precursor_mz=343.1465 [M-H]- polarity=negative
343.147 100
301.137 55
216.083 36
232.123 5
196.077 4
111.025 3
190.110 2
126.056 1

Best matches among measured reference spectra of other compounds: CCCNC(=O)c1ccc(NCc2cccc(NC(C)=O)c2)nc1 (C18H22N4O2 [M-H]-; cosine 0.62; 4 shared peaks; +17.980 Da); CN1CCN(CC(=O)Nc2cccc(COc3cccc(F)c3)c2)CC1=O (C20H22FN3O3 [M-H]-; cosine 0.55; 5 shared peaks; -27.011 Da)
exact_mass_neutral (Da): 344.1536
Which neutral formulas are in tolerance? C19H21FN2O3 (+0.5 ppm), C17H26FO4P (-4.4 ppm), C14H24N4O4S (+5.7 ppm), C14H27F3N2S2 (-8.7 ppm); 61 CHNOPSFCl formulas within 10 ppm
Assigned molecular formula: C19H21FN2O3
Suggested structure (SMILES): CC(=O)NC(C)(C)C(=O)Nc1cccc(COc2cccc(F)c2)c1
Which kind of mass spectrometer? Bruker timsTOF Pro 2
CE: 20 eV
CCS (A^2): 192.0
